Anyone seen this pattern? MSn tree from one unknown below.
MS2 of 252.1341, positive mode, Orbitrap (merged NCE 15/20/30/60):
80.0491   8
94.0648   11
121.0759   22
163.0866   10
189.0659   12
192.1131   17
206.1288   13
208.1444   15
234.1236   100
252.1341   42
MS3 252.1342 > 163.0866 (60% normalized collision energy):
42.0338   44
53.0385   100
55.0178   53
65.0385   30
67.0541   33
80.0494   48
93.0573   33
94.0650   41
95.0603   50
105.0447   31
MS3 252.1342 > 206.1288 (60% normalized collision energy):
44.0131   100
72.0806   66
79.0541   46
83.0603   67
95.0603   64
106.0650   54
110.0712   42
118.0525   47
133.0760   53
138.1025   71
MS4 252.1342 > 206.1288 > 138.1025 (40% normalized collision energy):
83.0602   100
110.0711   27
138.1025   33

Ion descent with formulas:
C12H18N3O3+ -(C3H7NO2)-> C9H11N2O+
C12H18N3O3+ -(CH2O2)-> C11H16N3O+ -(C4H4O)-> C7H12N3+
Adduct: [M+H]+
Formula: C12H17N3O3
Smiles: CCN1C(=O)CCC(C(=O)O)C1c1cnn(C)c1
